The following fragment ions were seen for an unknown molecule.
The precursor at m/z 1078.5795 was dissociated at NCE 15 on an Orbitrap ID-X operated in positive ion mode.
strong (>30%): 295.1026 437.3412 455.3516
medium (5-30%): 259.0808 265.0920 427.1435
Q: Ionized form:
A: [M+NH4]+
Q: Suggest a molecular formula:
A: C52H84O22
Q: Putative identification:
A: Ardisiacrispin A
Q: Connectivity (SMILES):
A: CC1(C=O)CCC23COC4(CCC5C6(C)CCC(OC7OCC(OC8OC(CO)C(O)C(O)C8OC8OCC(O)C(O)C8O)C(O)C7OC7OC(CO)C(O)C(O)C7O)C(C)(C)C6CCC5(C)C4(C)CC2O)C3C1
